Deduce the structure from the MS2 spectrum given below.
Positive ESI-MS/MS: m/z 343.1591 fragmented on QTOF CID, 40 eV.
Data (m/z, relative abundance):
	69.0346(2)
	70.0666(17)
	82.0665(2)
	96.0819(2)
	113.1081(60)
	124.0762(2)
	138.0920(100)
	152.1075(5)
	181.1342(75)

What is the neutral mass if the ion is [M+H]+? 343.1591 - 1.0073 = 342.1518 Da.
10 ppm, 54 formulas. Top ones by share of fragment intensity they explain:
C18H22N4OS +1.1 ppm, 100%
C10H18N10O4 +1.7 ppm, 100%
C14H22N4O6 -6.2 ppm, 100%
Fragments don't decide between C18H22N4OS and C10H18N10O4 here. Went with C18H22N4OS (+1.1 ppm, RDBE 10).
Identify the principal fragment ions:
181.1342 C10H17N2O+, loss of C8H6N2S
152.1075 C9H14NO+, loss of C9H9N3S
138.0920 C8H12NO+, loss of C10H11N3S
113.1081 C6H13N2+, loss of C12H10N2OS
70.0666 C4H8N+, loss of C14H15N3OS
Bond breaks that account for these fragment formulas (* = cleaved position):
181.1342 *CN1CCC(NC(=O)C2CC2)CC1
152.1075 *CCC(CC*)NC(=O)C1CC1
113.1081 *CN1CCC(N*)CC1
Match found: C18H22N4OS / O=C(NC1CCN(Cc2nnc(-c3ccccc3)s2)CC1)C1CC1
